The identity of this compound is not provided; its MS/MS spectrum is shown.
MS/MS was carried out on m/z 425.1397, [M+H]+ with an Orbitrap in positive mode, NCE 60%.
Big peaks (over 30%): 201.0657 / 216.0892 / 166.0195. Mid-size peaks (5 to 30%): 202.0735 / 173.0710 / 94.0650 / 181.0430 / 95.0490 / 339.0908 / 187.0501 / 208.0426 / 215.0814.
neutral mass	424.1318
precursor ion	C20H21N6O3S+
fragments	201.0657 C11H9N2O2+; 173.0710 C10H9N2O+; 94.0650 C6H8N+
formula	C20H20N6O3S
rdbe	14
class	Azoles / Triazoles
groups	methoxy, aniline nitrogen, benzene ring
smiles	COc1cc(OC)cc(-n2nnc(-c3nsc(Nc4ccccc4OC)n3)c2C)c1
